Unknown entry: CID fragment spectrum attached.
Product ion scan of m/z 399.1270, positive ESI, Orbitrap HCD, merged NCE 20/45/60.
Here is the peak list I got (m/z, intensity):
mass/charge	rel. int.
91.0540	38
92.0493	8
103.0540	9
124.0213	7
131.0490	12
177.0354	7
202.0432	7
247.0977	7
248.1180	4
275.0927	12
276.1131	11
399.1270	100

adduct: [M+H]+
formula: C23H18N4OS
smiles: O=C1C(Cc2ccccc2)N=C2c3ccccc3N=C(SCc3ccncc3)N12
